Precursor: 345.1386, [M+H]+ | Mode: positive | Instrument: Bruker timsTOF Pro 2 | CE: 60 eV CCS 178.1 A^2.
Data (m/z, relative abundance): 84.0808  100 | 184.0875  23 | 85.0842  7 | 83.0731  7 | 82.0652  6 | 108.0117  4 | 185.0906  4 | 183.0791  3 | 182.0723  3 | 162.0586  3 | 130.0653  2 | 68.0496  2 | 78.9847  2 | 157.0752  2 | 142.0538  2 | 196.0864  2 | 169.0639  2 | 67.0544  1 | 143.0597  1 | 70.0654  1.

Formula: C17H20N4O2S
Smiles: Cc1cccc2c(NC3CCCN(S(C)(=O)=O)C3)c(C#N)cnc12
